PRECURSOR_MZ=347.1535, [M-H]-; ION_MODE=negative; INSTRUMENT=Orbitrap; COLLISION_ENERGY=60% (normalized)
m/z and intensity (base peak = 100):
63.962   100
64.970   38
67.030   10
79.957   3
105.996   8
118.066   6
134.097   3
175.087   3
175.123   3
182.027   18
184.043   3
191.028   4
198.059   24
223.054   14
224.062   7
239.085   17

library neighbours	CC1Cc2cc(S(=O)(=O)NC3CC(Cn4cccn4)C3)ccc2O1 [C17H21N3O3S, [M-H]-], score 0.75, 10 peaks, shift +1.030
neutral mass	348.1620
formula	C17H24N4O2S
fragments	239.085 C11H15N2O2S-; 223.054 C10H11N2O2S-; 198.059 C9H12NO2S-; 182.027 C8H8NO2S-; 105.996 C2H4NO2S-; 67.030 C3H3N2-; 64.970 HO2S-; 63.962 O2S-
smiles	O=S(=O)(NC1CC(Cn2cccn2)C1)c1ccc(C)c(N(C)C)c1
